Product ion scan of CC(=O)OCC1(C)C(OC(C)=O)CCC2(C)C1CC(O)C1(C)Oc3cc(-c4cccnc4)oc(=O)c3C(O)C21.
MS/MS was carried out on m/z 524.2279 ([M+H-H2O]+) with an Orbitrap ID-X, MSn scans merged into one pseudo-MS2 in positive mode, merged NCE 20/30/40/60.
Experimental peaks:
524.2314 7
404.1877 18 C25H26NO4+
394.0875 8
386.1764 18 C25H24NO3+
348.0816 7
239.1435 7
203.1432 16 C14H19O+
202.0501 91 C11H8NO3+
185.1326 16
178.0502 9
175.1483 9
160.0394 35 C9H6NO2+
152.0621 11
148.0393 29
119.0854 7 C9H11+
106.0287 100
104.0495 12
78.0338 47 C5H4N+
51.0230 24 C4H3+
43.0179 7 C2H3O+
